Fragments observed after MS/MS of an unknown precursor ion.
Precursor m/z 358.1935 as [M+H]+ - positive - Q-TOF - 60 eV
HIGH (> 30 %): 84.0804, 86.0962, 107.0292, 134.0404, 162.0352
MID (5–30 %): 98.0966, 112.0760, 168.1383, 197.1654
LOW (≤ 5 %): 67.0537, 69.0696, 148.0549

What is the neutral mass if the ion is [M+H]+? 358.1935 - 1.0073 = 357.1862 Da.
formula_candidates=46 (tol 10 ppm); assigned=C20H24FN3O2; error=+2.7 ppm; rdbe=10
Going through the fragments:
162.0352 C9H5FNO+, loss of C11H20N2O
134.0404 C8H5FN+, loss of C12H20N2O2
112.0760 C6H10NO+, loss of C14H15FN2O
86.0962 C5H12N+, loss of C15H13FN2O2
84.0804 C5H10N+, loss of C15H15FN2O2; tetrahydropyridinium (piperidine type)
Assign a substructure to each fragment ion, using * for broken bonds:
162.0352 *C(=O)c1cc2cc(F)ccc2[nH]1
134.0404 *c1cc2cc(F)ccc2[nH]1
112.0760 *C(=O)N1CCCCC1
86.0962 *N1CCCCC1
Everything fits O=C(c1cc2cc(F)ccc2[nH]1)N1CCC(C(=O)N2CCCCC2)CC1, a C20H24FN3O2 molecule.
